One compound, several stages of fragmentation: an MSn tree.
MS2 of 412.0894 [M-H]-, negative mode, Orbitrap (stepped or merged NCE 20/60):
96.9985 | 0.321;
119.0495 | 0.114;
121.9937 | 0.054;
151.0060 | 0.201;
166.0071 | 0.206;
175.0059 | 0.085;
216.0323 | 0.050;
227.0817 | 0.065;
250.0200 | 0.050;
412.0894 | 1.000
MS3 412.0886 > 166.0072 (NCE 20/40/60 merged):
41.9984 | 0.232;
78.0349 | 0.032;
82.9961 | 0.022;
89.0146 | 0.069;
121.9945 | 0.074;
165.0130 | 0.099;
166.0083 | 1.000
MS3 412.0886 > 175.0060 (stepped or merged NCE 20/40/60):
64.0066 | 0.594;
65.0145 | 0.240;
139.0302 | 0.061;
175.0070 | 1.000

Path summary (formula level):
C21H19ClN3O2S- -(C12H15NO2S)-> C9H4ClN2-
formula: C21H20ClN3O2S
smiles: COc1ccc(CCC(=O)Nc2c3c(nn2-c2ccc(Cl)cc2)CSC3)cc1
